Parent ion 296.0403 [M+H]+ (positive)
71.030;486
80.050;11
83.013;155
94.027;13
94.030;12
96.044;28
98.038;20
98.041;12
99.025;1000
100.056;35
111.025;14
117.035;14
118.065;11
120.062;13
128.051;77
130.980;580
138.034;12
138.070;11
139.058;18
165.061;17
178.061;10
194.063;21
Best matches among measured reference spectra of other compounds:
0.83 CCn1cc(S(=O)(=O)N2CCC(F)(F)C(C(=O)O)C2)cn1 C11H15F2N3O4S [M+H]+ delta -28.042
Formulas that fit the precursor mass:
C10H11F2NO5S (+1.4 ppm), C11H7F2N5OS (-3.1 ppm), C12H13Cl2F2NO (-4.1 ppm), C11H4F3N5O2 (+4.5 ppm), C7H9F4NO7 (+5.1 ppm); 55 CHNOPSFCl formulas within 10 ppm
What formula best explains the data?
C10H11F2NO5S
Molecular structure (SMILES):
O=C(O)C1CN(S(=O)(=O)c2ccoc2)CCC1(F)F
Compound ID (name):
4,4-difluoro-1-(furan-3-sulfonyl)piperidine-3-carboxylic acid
Which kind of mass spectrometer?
Bruker timsTOF Pro 2
CE:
40 eV
CCS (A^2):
151.9
